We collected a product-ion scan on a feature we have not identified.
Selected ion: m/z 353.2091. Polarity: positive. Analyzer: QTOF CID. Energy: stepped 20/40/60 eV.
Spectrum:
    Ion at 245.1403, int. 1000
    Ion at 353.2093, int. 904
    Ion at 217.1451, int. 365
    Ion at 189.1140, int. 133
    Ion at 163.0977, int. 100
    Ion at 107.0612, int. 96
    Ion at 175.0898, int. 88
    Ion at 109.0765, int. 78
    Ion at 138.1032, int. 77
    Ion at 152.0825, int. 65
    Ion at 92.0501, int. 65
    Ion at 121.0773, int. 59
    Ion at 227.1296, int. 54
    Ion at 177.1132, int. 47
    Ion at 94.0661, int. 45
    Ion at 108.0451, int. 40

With [M+H]+ as the ion type, we get M = 353.2091 - 1.0073 = 352.2018.
Candidates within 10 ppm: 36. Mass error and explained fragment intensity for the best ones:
C16H25FN6O2 -1.4 ppm, 98%
C19H24N6O +1.9 ppm, 100%
C17H29N4O2P -2.8 ppm, 98%
C16H28N6OS -7.7 ppm, 98%
Result: C19H24N6O (+1.9 ppm, RDBE 11). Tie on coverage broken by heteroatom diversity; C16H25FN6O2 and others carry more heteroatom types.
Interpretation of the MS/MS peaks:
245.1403 C13H17N4O+, loss of C6H8N2
217.1451 C12H17N4+, loss of C7H8N2O
189.1140 C10H13N4+, loss of C9H12N2O
163.0977 C8H11N4+, loss of C11H14N2O
107.0612 C6H7N2+, loss of C13H18N4O
Answer: 1-[6-(cyclopropylamino)pyrimidin-4-yl]-N-(5-methylpyridin-2-yl)piperidine-3-carboxamide; C19H24N6O; Cc1ccc(NC(=O)C2CCCN(c3cc(NC4CC4)ncn3)C2)nc1
Configuration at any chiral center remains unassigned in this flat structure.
